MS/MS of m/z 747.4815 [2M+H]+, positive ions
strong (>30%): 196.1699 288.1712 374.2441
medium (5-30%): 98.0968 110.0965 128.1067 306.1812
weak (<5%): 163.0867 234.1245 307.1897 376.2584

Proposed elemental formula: C21H31N3O3
Canonical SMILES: CNC(=O)c1cccc(NC(=O)C(C)N2CCC(OC3CCCC3)CC2)c1
Which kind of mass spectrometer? Bruker timsTOF Pro 2
CE: 60 eV
Collision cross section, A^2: 290.8
